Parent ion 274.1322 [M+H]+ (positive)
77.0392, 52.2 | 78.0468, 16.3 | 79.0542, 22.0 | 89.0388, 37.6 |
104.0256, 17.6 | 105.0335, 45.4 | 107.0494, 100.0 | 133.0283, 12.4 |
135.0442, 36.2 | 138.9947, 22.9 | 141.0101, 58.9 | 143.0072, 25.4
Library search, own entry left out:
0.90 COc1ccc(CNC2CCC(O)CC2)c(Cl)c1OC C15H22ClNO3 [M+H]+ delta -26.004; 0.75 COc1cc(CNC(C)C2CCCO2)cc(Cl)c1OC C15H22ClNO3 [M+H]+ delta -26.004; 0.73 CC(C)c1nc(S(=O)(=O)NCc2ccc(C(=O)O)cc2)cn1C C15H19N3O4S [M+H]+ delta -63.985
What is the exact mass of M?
273.1244
Chemical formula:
C12H20ClN3O2
Key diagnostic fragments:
107.0494 = hydroxybenzyl, 77.0392 = phenyl
Which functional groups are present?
methoxy; primary amine; secondary amine; benzene ring; aryl chloride
Canonical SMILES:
C(N)C(CN)NCc1ccc(OC)c(OC)c1Cl
Identify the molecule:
[(2-chloro-3,4-dimethoxyphenyl)methyl](1,3-diaminopropan-2-yl)amine
Instrument:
Bruker timsTOF Pro 2
CE:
60 eV
CCS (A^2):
160.9
